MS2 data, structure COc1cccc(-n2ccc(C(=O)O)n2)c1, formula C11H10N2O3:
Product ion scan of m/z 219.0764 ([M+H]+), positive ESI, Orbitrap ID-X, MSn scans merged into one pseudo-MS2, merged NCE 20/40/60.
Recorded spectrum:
mass/charge	50.0151	75.0228	76.0306	79.0416	95.0491	103.0416	114.0338	115.0416	129.0446	130.0525	142.0525	158.0474	176.0581	201.0661	204.0530	219.0763
relative abundance	4	3	3	2	3	10	3	4	13	25	15	13	4	3	4	100
ann	-	C6H3+	C6H4+	-	C6H7O+	-	-	-	C8H5N2+	C8H6N2+	C9H6N2+	C9H6N2O+	C9H8N2O2+	C11H9N2O2+	C10H8N2O3+	C11H11N2O3+
